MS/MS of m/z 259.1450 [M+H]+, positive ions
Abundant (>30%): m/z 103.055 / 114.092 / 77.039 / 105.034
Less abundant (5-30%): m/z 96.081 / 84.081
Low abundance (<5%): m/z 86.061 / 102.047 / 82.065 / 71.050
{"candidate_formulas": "C7H20ClFN6O (+2.4 ppm), C15H18N2O2 (+3.5 ppm), C8H15FN8O (+9.4 ppm); 14 CHNOPSFCl formulas within 10 ppm", "formula": "C15H18N2O2", "fragments": "114.092 C6H12NO+; 96.081 C6H10N+; 86.061 C4H8NO+; 84.081 C5H10N+; 77.039 C6H5+", "name": "1-[(5-phenyl-1,3-oxazol-2-yl)methyl]piperidin-3-ol", "smiles": "OC1CCCN(Cc2ncc(-c3ccccc3)o2)C1", "instrument": "Bruker timsTOF Pro 2", "collision_energy": "60 eV", "ccs": "165.3"}
